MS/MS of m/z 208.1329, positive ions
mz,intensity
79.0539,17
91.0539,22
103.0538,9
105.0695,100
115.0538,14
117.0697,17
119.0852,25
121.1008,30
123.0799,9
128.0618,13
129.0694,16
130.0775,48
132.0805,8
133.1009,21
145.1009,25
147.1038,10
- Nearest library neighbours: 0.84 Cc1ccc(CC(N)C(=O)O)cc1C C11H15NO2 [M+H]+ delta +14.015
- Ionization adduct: [M+H]+
- How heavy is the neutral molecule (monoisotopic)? 207.1259
- Formula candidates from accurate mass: C12H17NO2 (-1.5 ppm), C7H18ClN5 (+2.7 ppm), C5H17N7S (-4.8 ppm)
- Identify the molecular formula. C12H17NO2
- Signature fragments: 91.0539 = benzyl/tropylium
- Class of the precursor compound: Carboxylic acids and derivatives
- Can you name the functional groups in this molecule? carboxylic acid, primary amine, benzene ring
- SMILES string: Cc1cc(C)c(CC(N)C(=O)O)c(C)c1
- State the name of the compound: 2-Amino-3-(2,4,6-trimethylphenyl)propanoic acid
- Literature-reported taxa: Mus musculus
- Which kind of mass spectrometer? Orbitrap ID-X
- Collision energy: NCE 60%
